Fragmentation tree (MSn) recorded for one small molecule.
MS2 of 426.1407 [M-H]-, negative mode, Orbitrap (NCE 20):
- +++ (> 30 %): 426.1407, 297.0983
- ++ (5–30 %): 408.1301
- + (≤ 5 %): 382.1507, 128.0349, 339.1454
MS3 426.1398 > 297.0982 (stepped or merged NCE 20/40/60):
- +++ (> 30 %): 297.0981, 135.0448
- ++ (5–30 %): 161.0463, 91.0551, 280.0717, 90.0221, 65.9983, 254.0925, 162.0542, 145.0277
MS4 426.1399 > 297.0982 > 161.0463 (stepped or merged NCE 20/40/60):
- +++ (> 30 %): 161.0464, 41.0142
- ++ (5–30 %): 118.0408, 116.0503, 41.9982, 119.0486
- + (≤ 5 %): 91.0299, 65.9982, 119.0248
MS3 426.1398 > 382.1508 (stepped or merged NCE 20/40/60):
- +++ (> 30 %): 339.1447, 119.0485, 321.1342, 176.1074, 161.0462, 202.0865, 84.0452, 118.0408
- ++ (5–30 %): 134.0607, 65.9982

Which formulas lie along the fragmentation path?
C20H20N5O6- -(CO2)-> C19H20N5O4-
Molecular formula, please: C20H21N5O6. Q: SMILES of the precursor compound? Nc1nc(=O)c2c(CCc3ccc(C(=O)NC(CCC(=O)O)C(=O)O)cc3)c[nH]c2[nH]1.
